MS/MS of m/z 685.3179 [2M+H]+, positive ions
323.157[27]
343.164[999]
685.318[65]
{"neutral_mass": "342.1555", "formula": "C17H21F3N2O2", "rdbe": "7", "smiles": "FC(F)(F)c1cccc(C(C)(C)CNC(=O)C2CCC(=O)NC2)c1", "instrument": "Bruker timsTOF Pro 2", "collision_energy": "20 eV", "ccs": "247.4"}
